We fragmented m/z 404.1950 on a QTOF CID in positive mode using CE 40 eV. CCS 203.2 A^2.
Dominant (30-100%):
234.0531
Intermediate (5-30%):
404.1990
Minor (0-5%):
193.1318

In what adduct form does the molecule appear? [M+Na]+
Possible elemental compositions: C22H27N3O3 (+1.4 ppm), C19H31ClF3NO (+3.0 ppm), C17H33FNO5P (-5.9 ppm), C16H32ClN3O5 (+7.2 ppm); 51 CHNOPSFCl formulas within 10 ppm
Write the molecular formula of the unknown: C22H27N3O3
What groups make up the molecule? amide; benzene ring; pyridine; piperidine
Can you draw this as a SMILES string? CCCC(=O)NC1CCCN(C(=O)c2cc(-c3ccccc3)c(C)[nH]c2=O)C1
